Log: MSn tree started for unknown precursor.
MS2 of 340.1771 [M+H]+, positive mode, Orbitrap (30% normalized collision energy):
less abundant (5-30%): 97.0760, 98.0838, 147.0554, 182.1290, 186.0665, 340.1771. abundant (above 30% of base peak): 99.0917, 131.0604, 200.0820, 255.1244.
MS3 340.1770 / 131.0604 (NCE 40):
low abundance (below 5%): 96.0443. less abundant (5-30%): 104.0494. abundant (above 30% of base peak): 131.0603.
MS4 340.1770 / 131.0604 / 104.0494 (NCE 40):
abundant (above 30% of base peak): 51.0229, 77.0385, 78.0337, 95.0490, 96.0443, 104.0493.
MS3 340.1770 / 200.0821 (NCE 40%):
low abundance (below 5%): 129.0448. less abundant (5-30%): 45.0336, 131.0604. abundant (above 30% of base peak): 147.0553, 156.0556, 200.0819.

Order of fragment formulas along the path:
C18H22N5O2+, minus C10H15N3O2 gives C8H7N2+, minus CHN gives C7H6N+
C18H22N5O2+, minus C7H12N2O gives C11H10N3O+
formula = C18H21N5O2
smiles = C=CCNC(=O)CN1CCN(C(=O)c2nccc3cccnc23)CC1
